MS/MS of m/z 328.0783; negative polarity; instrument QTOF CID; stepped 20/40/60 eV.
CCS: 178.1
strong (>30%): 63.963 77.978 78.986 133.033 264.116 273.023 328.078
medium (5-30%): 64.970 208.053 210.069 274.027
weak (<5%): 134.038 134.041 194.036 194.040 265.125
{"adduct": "[M-H]-", "formula": "C15H20ClNO3S", "groups": "amide; benzene ring; aryl chloride", "smiles": "CC=CCS(=O)(=O)CC(=O)NC(CC)c1ccc(Cl)cc1", "name": "2-(but-2-ene-1-sulfonyl)-N-[1-(4-chlorophenyl)propyl]acetamide"}
